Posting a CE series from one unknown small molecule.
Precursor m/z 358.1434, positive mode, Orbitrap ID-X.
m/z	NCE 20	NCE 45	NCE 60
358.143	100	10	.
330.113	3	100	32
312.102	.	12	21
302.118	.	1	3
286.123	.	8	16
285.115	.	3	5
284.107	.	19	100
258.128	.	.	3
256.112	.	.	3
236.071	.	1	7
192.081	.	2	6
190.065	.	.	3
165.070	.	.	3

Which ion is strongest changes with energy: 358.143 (C23H20NO3+) at the low end, 284.107 (C20H14NO+) at the high end.
Question: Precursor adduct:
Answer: [M+H]+
Question: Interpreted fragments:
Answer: 330.113 C21H16NO3+, 312.102 C21H14NO2+, 286.123 C20H16NO+, 284.107 C20H14NO+
Question: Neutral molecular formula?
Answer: C23H19NO3
Question: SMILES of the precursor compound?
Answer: c12ccc3ccccc3c1c(CC(=O)OCC)cc(-c1ccccc1O)n2
